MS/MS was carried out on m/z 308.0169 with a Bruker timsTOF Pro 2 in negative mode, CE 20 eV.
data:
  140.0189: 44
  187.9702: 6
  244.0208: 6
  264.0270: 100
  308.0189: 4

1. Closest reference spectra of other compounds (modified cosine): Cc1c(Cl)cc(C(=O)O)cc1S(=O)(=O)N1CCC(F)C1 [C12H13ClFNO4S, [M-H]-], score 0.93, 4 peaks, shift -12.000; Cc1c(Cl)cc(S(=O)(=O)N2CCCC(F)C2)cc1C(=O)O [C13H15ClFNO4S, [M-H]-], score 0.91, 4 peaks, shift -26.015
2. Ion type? [M-H]-
3. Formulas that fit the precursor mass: C11H13ClFNO4S (+1.3 ppm), C8H12Cl2F3N3O2 (-5.5 ppm), C11H16ClNO3S2 (-5.9 ppm); 75 CHNOPSFCl formulas within 10 ppm
4. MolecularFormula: C11H13ClFNO4S
5. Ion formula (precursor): C11H12ClFNO4S-
6. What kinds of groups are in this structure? carboxylic acid, sulfonamide, benzene ring, aryl chloride
7. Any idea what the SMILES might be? Cc1c(Cl)cc(S(=O)(=O)N(C)CCF)cc1C(=O)O
